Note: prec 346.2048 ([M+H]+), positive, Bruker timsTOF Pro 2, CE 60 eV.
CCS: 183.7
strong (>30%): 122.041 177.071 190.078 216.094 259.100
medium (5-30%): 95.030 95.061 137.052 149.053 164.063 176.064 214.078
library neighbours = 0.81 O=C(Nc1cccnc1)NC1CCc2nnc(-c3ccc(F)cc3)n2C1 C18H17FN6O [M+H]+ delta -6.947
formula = C18H24FN5O
precursor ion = C18H25FN5O+
fragments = 259.100 C13H12FN4O+; 216.094 C12H11FN3+; 190.078 C10H9FN3+
name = 1-[3-(4-fluorophenyl)-5H,6H,7H,8H-[1,2,4]triazolo[4,3-a]pyridin-6-yl]-3-(2-methylbutan-2-yl)urea
smiles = CCC(C)(C)NC(=O)NC1CCc2nnc(-c3ccc(F)cc3)n2C1
